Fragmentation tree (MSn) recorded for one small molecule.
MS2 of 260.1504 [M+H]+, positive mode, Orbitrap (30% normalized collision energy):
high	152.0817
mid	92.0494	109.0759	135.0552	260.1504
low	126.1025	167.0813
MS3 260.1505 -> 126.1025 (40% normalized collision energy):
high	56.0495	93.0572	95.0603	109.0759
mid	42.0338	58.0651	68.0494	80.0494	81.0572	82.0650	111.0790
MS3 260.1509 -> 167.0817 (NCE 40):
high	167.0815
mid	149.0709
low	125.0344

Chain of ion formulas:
C13H18N5O+ -(C7H6N2O)-> C6H12N3+
1. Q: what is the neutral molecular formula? C13H17N5O
2. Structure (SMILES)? O=C(NCc1cccnc1)Nc1c(C)nn(C)c1C
